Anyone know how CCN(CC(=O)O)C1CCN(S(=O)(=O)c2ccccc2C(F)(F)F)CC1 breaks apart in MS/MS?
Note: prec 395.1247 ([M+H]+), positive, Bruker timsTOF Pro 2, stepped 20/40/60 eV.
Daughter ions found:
    395.126  999 C16H22F3N2O4S+
    145.027  940 C7H4F3+
    218.009  816
    292.062  412 C12H13F3NO2S+
    272.056  253
    208.988  252 C7H4F3O2S+
    238.015  144 C8H7F3NO2S+
    102.034  132
    135.048  116
    165.996  96
    104.071  81 C4H10NO2+
    134.041  55
    220.006  47
    83.073  45 C5H9N+
    82.065  44 C5H8N+
    130.040  39
Collision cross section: 181.4
